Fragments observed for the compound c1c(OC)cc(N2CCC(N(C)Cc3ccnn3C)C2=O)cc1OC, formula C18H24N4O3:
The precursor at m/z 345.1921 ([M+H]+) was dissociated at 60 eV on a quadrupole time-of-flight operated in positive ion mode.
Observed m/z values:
68.0498: 3 C4H6N+
91.0543: 5 C7H7+
95.0608: 100 C5H7N2+
120.0448: 3 C7H6NO+
121.0651: 8 C8H9O+
132.0445: 3 C8H6NO+
136.0527: 6
147.0679: 5
148.0393: 5 C8H6NO2+
163.0631: 6
178.0861: 3 C10H12NO2+
CCS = 179.6
